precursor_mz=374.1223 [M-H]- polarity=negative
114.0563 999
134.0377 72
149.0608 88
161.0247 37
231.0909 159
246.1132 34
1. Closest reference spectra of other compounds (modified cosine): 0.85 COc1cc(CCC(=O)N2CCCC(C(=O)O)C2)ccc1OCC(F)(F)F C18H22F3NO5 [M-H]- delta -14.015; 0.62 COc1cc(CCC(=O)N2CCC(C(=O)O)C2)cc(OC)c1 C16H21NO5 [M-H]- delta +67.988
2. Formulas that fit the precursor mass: C17H20F3NO5 (+0.6 ppm), C14H22ClN5O5 (-3.7 ppm), C15H20ClF2N5O2 (+5.9 ppm), C15H19F6NO3 (+7.1 ppm), C11H27ClN5O3PS (+9.3 ppm); 102 CHNOPSFCl formulas within 10 ppm
3. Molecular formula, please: C17H20F3NO5
4. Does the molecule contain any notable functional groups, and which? carboxylic acid; amide; methoxy; benzene ring; pyrrolidine; trifluoromethyl
5. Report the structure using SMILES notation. COc1cc(CCC(=O)N2CCCC2C(=O)O)ccc1OCC(F)(F)F
6. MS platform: Bruker timsTOF Pro 2
7. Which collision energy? 40 eV
8. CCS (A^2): 184.7
